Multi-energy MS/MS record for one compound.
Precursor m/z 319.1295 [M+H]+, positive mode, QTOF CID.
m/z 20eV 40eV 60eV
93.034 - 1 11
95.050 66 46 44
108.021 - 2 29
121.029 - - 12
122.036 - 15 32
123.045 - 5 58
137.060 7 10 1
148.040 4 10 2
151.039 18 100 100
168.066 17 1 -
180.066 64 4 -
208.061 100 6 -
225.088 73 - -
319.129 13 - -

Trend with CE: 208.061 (C10H10NO4+) dominant early, 151.039 (C8H7O3+) dominant late.
1. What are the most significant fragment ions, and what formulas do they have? 225.088 C10H13N2O4+, 208.061 C10H10NO4+, 180.066 C9H10NO3+, 168.066 C8H10NO3+, 151.039 C8H7O3+, 148.040 C8H6NO2+, 123.045 C7H7O2+, 122.036 C7H6O2+
2. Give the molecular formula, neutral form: C16H18N2O5
3. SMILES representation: COc1cc(C(=O)NCCc2ccco2)ccc1OCC(N)=O
